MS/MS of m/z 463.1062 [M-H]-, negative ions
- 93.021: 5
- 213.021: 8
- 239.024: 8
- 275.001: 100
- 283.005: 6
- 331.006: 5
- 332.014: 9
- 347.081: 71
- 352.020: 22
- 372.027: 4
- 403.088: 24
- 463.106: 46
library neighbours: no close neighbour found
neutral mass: 464.1151
formula: C18H18ClF5N6O
fragments: 403.088 C18H14ClF2N6O-
rdbe: 10
class: Pyrimidines and pyrimidine derivatives
name: Cevipabulin
smiles: N(C)CCCOc1cc(F)c(-c2c(Cl)nc3ncnn3c2NC(C)C(F)(F)F)c(F)c1
instrument: Orbitrap ID-X
collision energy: NCE 20/30/60 merged
